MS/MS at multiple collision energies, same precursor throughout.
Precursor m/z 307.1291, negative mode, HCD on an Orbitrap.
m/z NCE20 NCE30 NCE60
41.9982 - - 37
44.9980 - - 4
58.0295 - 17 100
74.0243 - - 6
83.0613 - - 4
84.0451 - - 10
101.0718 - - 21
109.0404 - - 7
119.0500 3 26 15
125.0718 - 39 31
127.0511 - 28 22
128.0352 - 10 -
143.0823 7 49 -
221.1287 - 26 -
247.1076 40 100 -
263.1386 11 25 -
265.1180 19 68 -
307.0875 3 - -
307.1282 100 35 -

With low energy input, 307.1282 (C15H19N2O5-) is the prominent product ion; with high energy input, 58.0295 (C2H4NO-) is.
Q: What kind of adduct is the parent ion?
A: [M-H]-
Q: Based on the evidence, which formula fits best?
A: C15H20N2O5
Q: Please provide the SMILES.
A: Oc1ccc(CCNC(=O)C(CCC(=O)O)NC(C)=O)cc1
